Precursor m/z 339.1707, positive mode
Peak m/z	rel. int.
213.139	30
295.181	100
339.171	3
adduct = [M+H]+
formula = C20H22N2O3
precursor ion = C20H23N2O3+
fragments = 295.181 C19H23N2O+, 213.139 C14H17N2+
neutral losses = CO2 (carbon dioxide) to 295.181
smiles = O=C(O)C1(C(=O)N2CCC(c3ccnc4ccccc34)CC2)CCC1
instrument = Bruker timsTOF Pro 2
collision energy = 20 eV
ccs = 183.7
